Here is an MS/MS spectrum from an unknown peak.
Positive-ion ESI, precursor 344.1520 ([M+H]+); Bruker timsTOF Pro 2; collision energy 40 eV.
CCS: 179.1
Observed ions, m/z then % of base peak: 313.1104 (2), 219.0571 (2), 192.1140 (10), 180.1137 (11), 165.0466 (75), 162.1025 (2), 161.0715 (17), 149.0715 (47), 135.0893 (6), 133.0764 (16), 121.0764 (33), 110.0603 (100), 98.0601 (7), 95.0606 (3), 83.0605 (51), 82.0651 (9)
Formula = C17H18FN5O2
Smiles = CN1C(=O)CC(CNc2nc3cc(F)ccc3o2)C1c1nccn1C
